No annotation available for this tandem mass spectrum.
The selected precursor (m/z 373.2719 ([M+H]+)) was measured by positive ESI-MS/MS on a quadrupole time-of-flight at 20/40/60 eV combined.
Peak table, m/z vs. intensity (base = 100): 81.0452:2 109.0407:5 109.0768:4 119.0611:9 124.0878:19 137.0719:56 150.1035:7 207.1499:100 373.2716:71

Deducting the [M+H]+ adduct from the precursor gives 373.2719 - 1.0073 = 372.2646 Da.
Neutral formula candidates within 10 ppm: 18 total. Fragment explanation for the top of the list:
C17H33FN6O2 -0.7 ppm, 96%
C18H37N4O2P -2.1 ppm, 96%
C20H32N6O +2.3 ppm, 100%
Formula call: C20H32N6O | +2.3 ppm | RDBE 8
Interpreting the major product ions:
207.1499 C12H19N2O+, loss of C8H14N4
150.1035 C8H12N3+, loss of C12H21N3O
137.0719 C7H9N2O+, loss of C13H24N4
124.0878 C6H10N3+, loss of C14H23N3O
119.0611 C7H7N2+, loss of C13H26N4O
109.0768 C6H9N2+, loss of C14H24N4O
The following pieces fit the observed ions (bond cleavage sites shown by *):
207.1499 *C(=O)c1cnn(CCC(C)C)c1C(C)C
150.1035 *C(C)c1nnc2n1CCCC2
137.0719 *C(=O)c1cnn(*)c1C(C)C
124.0878 *c1nnc2n1CCCC2
Annotation: CC(C)CCn1ncc(C(=O)NC(C)c2nnc3n2CCCC3)c1C(C)C, C20H32N6O
No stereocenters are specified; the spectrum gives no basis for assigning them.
